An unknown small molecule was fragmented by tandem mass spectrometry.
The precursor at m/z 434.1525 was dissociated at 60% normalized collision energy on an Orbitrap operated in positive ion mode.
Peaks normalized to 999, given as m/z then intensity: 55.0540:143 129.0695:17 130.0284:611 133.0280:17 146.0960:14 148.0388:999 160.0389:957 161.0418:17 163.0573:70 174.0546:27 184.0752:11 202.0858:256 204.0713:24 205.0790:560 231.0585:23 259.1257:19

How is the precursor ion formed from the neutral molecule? [M+H]+
Which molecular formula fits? C24H23N3O3S
Write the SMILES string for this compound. N(C(=O)C(C(C)C)N1C(=O)c2ccccc2C1=O)c1nc(-c2ccc(C)cc2)c(C)s1
